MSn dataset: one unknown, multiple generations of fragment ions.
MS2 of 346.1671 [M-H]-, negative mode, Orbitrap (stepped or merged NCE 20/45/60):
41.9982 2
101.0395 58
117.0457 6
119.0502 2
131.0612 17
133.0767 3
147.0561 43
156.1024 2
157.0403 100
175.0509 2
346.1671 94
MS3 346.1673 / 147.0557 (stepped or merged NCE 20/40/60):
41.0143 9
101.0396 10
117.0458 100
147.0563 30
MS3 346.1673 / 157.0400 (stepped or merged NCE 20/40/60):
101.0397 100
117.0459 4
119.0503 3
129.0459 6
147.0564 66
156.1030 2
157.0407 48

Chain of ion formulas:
C20H20N5O-, minus C12H13N3 gives C8H7N2O-
C20H20N5O-, minus C11H15N3 gives C9H5N2O-
Formula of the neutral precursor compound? C20H21N5O. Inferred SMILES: O=C(Cc1[nH]nc2ccccc12)N1Cc2ncccc2N2CCCC2C1.
